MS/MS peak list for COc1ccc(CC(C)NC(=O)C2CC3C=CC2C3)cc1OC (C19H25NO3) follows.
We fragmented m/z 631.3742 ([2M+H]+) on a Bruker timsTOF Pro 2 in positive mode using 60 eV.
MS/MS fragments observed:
| m/z | Relative |
| :-: | :-: |
| 250.144 | 12 |
| 179.107 | 100 |
| 151.076 | 17 |
| 138.067 | 2 |
| 93.070 | 2 |
Collision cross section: 248.1
